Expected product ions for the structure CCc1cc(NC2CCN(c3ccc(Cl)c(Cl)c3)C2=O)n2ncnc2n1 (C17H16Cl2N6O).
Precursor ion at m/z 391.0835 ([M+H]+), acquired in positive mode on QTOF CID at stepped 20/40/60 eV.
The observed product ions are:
- Short: 163.099,164.027,171.973
- Medium: 123.068,164.095,173.989,227.999
- Tall: 190.110,391.085
